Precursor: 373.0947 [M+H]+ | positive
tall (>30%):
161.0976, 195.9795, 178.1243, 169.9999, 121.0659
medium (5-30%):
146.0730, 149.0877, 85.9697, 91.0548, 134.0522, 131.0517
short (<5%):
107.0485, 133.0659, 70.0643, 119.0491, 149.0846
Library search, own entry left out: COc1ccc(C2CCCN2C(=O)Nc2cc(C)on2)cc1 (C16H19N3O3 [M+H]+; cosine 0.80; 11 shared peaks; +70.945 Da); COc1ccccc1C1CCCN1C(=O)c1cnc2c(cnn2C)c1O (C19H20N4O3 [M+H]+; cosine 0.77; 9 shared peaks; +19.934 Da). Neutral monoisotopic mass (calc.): 372.0868. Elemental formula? C15H15F3N4O2S. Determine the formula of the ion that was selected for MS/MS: C15H16F3N4O2S+. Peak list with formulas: 195.9795 C4HF3N3OS+; 178.1243 C11H16NO+; 169.9999 C3H3F3N3S+; 107.0485 C7H7O+; 70.0643 C4H8N+. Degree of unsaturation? 9. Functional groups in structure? methoxy, urea, benzene ring, trifluoromethyl. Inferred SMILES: COc1ccc(C(NC(=O)Nc2nnc(C(F)(F)F)s2)C2CC2)cc1. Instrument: Bruker timsTOF Pro 2. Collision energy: 40 eV. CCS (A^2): 183.7.
